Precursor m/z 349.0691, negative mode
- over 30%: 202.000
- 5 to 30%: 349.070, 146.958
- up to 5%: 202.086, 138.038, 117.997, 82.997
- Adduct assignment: [M-H]-
- What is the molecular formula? C16H18N2O3S2
- Write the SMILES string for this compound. Cc1cccc(NC(=O)c2sccc2S(=O)(=O)NC2CC2)c1C
- Substance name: 3-(cyclopropylsulfamoyl)-N-(2,3-dimethylphenyl)thiophene-2-carboxamide
- Instrument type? Bruker timsTOF Pro 2
- CE: 20 eV
- Collision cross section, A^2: 177.7
